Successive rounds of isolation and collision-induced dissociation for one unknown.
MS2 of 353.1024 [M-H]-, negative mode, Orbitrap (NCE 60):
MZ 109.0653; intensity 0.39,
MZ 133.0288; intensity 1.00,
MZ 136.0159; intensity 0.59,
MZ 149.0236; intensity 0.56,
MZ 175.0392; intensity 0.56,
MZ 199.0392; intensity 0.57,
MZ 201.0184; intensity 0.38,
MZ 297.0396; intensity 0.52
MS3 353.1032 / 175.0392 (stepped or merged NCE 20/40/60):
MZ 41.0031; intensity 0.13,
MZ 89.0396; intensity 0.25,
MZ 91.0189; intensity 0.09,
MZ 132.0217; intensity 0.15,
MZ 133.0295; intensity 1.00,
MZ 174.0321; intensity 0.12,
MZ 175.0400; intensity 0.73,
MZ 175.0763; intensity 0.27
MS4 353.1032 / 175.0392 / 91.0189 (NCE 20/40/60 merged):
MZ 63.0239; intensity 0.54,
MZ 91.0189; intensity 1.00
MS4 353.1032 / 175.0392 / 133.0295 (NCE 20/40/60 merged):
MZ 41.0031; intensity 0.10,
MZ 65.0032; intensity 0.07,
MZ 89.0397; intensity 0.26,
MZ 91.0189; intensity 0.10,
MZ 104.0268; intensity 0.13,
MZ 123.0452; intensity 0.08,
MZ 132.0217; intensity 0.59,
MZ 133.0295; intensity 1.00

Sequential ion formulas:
C20H17O6-, minus C10H10O3 gives C10H7O3-, minus C4H4O2 gives C6H3O-
C20H17O6-, minus C10H10O3 gives C10H7O3-, minus C2H2O gives C8H5O2-
Which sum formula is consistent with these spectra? C20H18O6. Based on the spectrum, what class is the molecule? Phenylpropanoids and polyketides / Isoflavonoids. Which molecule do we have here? 2,3-Dehydrokievitone. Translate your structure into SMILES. CC(C)=CCc1c(O)cc(O)c2c(=O)c(-c3ccc(O)cc3O)coc12. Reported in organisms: Phaseolus vulgaris, Lupinus luteus, Phaseolus lunatus, Glycyrrhiza inflata and 1 more.
